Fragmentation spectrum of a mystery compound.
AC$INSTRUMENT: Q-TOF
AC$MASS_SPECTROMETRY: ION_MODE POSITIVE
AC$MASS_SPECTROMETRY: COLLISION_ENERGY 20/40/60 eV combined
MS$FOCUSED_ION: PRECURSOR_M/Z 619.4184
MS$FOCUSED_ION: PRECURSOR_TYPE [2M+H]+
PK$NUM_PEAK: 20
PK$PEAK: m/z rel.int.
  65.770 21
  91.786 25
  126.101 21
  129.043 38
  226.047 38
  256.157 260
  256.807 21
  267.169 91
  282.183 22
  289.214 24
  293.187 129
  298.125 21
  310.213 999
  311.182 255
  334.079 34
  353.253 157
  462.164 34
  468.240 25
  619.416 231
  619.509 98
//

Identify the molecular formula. C16H27N3O3. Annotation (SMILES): CC1(C)CN(C(=O)C2(C3(O)CNC3)CCC2)CC2(CNC2)O1.
